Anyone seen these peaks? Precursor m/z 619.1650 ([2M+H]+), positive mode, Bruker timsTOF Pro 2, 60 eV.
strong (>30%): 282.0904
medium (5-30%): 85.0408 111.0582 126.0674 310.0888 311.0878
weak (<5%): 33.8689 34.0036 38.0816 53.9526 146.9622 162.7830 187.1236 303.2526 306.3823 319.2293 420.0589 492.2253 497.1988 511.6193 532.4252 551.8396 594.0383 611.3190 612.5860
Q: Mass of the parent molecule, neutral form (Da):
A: 309.0783
Q: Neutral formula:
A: C13H15N3O4S
Q: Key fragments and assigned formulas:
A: 282.0904 C12H16N3O3S+, 126.0674 C5H8N3O+, 85.0408 C3H5N2O+
Q: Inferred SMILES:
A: O=C1NCC2CN(S(=O)(=O)c3ccccc3)CCN2C1=O
Q: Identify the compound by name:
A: 8-(benzenesulfonyl)-octahydro-1H-[1,4]diazino[1,2-a]pyrazine-3,4-dione
